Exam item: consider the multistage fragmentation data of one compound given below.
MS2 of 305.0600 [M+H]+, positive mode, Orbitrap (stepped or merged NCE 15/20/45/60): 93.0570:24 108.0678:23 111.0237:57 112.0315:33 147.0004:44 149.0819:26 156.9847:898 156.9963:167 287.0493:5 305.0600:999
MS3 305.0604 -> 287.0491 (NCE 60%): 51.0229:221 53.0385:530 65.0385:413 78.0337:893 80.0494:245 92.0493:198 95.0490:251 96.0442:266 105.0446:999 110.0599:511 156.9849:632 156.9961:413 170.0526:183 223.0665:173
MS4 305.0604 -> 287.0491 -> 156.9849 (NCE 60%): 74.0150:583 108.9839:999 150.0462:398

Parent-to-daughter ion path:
C14H11ClFN4O+ -(H2O)-> C14H9ClFN4+
FORMULA: C14H10ClFN4O
SMILES: Cc1ccn2c(NC(=O)c3cc(F)ccc3Cl)nnc2c1
